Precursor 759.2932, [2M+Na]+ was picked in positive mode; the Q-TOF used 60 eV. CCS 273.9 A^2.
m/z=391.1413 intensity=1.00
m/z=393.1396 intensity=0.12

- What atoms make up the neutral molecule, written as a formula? C18H25ClN2O4
